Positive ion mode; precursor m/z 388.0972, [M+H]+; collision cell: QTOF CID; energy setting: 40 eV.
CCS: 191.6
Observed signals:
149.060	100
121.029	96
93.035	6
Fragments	149.060 C9H9O2+, 121.029 C7H5O2+, 93.035 C6H5O+
Formula	C18H17N3O5S
Rdbe	12
Smiles	CCOc1ccccc1C(=O)Oc1cc(N)n(S(=O)(=O)c2ccccc2)n1
